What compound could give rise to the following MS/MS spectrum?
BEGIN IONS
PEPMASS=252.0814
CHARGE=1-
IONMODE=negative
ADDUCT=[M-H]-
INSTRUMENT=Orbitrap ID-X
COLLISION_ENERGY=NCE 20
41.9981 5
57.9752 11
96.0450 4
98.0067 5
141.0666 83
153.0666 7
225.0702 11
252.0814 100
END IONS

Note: [M-H]- assumed; M = 252.0814 + 1.0073 = 253.0887 Da.
Exam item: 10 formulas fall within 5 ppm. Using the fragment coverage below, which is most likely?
C11H15N3O2S +0.7 ppm, 100%
C8H16FN3O3S -3.8 ppm, 92%
C6H16ClN7S +4.1 ppm, 93%
C8H13F2N3O4 +5.0 ppm, 87%
Alternative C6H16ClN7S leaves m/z 41.9981 unexplained; C11H15N3O2S annotates it as CNO-.
On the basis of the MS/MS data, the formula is C11H15N3O2S (+0.7 ppm; 6 rings and double bonds).
MS2 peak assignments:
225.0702 C10H13N2O2S-, loss of hydrogen cyanide (CHN)
153.0666 C7H9N2O2-, loss of C4H5NS
141.0666 C6H9N2O2-, loss of C5H5NS
98.0067 C4H4NS-, loss of C7H10N2O2
41.9981 CNO-, loss of C10H14N2OS; cyanate
Correct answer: Cc1ncsc1CNC(=O)C1CCNC(=O)C1 with formula C11H15N3O2S
